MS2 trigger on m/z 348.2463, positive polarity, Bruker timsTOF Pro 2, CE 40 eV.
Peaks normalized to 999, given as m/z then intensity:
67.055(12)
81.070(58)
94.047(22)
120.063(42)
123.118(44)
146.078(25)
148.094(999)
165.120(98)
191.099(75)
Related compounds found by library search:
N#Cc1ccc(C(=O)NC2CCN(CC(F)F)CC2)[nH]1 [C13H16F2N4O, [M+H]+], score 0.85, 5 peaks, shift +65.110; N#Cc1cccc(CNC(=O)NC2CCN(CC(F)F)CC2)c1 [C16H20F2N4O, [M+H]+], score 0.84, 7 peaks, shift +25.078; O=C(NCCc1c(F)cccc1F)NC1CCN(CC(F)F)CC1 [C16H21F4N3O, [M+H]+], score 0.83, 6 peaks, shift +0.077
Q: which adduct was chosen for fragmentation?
[M+H]+
Formula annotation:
C17H31F2N3O2
Interpreted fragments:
191.099 C8H13F2N2O+, 165.120 C7H15F2N2+, 148.094 C7H12F2N+
Compound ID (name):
1-(2-cyclohexyl-1-hydroxypropan-2-yl)-3-[1-(2,2-difluoroethyl)piperidin-4-yl]urea
SMILES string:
CC(CO)(NC(=O)NC1CCN(CC(F)F)CC1)C1CCCCC1
